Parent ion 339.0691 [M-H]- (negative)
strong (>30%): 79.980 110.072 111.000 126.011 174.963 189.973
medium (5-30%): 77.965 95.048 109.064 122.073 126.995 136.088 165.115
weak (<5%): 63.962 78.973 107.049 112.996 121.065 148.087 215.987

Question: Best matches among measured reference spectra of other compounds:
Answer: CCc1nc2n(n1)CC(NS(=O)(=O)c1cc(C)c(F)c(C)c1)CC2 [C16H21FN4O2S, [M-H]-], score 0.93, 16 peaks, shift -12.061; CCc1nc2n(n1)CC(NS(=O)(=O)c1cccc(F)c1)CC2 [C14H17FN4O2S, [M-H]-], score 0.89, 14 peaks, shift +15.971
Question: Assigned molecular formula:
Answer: C14H17ClN4O2S
Question: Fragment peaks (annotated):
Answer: 189.973 C6H5ClNO2S-, 174.963 C6H4ClO2S-, 165.115 C8H13N4-, 136.088 C7H10N3-, 111.000 C6H4Cl-, 110.072 C5H8N3-, 79.980 H2NO2S-, 77.965 NO2S-
Question: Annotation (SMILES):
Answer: CCc1nc2n(n1)CC(NS(=O)(=O)c1ccc(Cl)cc1)CC2
Question: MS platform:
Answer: Bruker timsTOF Pro 2
Question: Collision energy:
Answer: 60 eV
Question: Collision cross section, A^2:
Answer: 180.6
